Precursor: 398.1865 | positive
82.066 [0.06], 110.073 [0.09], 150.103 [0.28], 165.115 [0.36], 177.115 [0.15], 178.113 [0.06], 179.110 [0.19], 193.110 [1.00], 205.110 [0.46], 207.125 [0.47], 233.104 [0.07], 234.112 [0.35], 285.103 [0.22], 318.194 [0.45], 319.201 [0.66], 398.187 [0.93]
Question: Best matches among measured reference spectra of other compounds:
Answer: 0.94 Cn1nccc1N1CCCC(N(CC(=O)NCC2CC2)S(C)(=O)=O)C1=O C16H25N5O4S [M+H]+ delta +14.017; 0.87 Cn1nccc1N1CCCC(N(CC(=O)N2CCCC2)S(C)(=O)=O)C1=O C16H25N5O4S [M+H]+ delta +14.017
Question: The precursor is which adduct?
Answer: [M+H]+
Question: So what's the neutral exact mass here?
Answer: 397.1784
Question: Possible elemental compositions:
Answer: C10H24F5N9S (-0.8 ppm), C17H24F5N3O2 (+0.9 ppm), C17H33ClFN3S2 (+1.0 ppm), C17H27N5O4S (+2.1 ppm), C16H32ClN3O4S (-2.5 ppm); 86 CHNOPSFCl formulas within 10 ppm
Question: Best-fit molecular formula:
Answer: C17H27N5O4S
Question: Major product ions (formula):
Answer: 319.201 C16H25N5O2+, 318.194 C16H24N5O2+, 285.103 C11H17N4O3S+, 207.125 C10H15N4O+, 205.110 C10H13N4O+, 193.110 C9H13N4O+, 165.115 C8H13N4+, 150.103 C8H12N3+
Question: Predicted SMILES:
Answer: Cn1nccc1N1CCCC(N(CC(=O)NC2CCCC2)S(C)(=O)=O)C1=O
Question: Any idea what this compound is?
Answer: N-cyclopentyl-2-{N-[1-(1-methyl-1H-pyrazol-5-yl)-2-oxopiperidin-3-yl]methanesulfonamido}acetamide
Question: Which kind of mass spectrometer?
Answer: Bruker timsTOF Pro 2
Question: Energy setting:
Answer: stepped 20/40/60 eV
Question: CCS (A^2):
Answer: 194.9
